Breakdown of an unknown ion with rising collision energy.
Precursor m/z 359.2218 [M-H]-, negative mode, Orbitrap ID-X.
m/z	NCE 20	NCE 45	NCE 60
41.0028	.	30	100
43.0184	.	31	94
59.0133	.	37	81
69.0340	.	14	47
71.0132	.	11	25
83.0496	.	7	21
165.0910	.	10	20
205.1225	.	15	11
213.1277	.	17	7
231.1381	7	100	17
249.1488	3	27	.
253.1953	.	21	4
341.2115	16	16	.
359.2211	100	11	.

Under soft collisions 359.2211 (C22H31O4-) leads; under hard collisions 41.0028 (C2HO-) leads.
Fragments	341.2115 C22H29O3-; 253.1953 C19H25-; 249.1488 C15H21O3-; 231.1381 C15H19O2-; 213.1277 C15H17O-; 205.1225 C13H17O2-; 165.0910 C10H13O2-; 83.0496 C5H7O-
Formula	C22H32O4
Class	Lipids and lipid-like molecules > Fatty Acyls > Eicosanoids
Smiles	CC#CCC(C)C(O)C=CC1C(O)CC2CC(=CCCCC(=O)O)CC21
Name	Iloprost
